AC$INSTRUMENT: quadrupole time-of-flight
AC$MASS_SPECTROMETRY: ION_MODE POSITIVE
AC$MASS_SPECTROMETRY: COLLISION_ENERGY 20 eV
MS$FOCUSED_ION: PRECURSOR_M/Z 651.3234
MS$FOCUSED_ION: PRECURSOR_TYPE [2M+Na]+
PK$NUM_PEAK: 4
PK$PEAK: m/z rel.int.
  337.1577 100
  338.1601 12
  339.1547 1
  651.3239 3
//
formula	C15H26N2O3S
rdbe	4
